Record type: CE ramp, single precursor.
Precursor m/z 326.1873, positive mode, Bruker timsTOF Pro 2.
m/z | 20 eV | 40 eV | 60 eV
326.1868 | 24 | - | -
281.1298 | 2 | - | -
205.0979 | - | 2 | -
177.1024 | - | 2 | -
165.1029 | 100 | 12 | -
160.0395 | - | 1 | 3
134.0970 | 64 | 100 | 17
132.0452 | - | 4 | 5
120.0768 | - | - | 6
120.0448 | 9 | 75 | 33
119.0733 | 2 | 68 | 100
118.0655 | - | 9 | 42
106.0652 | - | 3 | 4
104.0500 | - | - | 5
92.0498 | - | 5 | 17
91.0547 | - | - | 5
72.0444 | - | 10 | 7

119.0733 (C8H9N+) becomes the base peak at high energy, while 165.1029 (C9H13N2O+) holds that role at low energy.
How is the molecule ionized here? [M+H]+
Fragmentation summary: 165.1029 C9H13N2O+; 134.0970 C9H12N+; 120.0448 C7H6NO+; 119.0733 C8H9N+; 118.0655 C8H8N+; 92.0498 C6H6N+; 72.0444 C3H6NO+
So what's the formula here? C19H23N3O2
Which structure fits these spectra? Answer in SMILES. N(CC(=O)Nc1ccc(C(=O)N(C)C)cc1)c1ccccc1CC
Best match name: 4-{2-[(2-ethylphenyl)amino]acetamido}-N,N-dimethylbenzamide
